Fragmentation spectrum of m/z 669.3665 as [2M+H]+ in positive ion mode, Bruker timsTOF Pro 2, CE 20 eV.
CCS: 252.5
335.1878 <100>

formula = C20H22N4O
fragments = 335.1878 C20H23N4O+
